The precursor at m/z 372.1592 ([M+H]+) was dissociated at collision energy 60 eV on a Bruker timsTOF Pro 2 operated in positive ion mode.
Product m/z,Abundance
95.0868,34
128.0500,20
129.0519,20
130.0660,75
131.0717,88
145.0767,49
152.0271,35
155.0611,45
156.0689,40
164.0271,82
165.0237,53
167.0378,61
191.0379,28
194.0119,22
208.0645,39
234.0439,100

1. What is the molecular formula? C19H22ClN5O
2. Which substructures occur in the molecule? nitrile; urea; benzene ring; pyrazole; aryl chloride
3. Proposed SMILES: Cc1cc(NC(=O)NCC2CCC(C#N)CC2)nn1-c1ccccc1Cl
4. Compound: 3-[1-(2-chlorophenyl)-5-methyl-1H-pyrazol-3-yl]-1-[(4-cyanocyclohexyl)methyl]urea
